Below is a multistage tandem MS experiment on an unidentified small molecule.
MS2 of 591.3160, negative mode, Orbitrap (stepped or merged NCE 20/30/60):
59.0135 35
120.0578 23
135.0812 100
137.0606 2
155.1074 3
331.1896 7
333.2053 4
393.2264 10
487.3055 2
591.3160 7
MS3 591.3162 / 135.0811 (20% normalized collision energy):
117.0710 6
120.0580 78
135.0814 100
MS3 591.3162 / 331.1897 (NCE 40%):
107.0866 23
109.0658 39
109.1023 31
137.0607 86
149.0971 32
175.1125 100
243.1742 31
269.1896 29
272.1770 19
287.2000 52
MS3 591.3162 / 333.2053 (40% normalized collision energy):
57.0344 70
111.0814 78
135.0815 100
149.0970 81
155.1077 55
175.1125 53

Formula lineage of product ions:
C32H47O10-, minus C23H36O9 gives C9H11O-
C32H47O10-, minus C12H20O6 gives C20H27O4-
C32H47O10-, minus C12H18O6 gives C20H29O4-
What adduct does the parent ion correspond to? [M-H]-. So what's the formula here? C32H48O10. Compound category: Prenol lipids / Triterpenoids. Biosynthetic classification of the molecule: Terpenoids / Triterpenoids / Cucurbitane triterpenoids. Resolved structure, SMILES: OC1CC2(C)C3CC=C(C(C)(C)C(=O)O)C(CC(=O)O)C3(C)C(=O)CC2(C)C1C(C)(O)C(=O)CCC(C)(C)OC(C)=O. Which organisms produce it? Trichosanthes cucumeroides.
